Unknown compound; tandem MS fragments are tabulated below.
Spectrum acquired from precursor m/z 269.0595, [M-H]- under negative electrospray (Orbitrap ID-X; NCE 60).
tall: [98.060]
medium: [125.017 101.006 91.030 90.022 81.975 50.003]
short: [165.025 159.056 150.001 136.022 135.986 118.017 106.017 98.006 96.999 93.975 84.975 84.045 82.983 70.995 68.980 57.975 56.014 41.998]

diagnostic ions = 41.998 = cyanate
formula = C11H14N2O4S
rdbe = 6
groups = carboxylic acid; amide; methoxy
smiles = COc1nscc1CN(C)C(=O)C1(C(=O)O)CC1
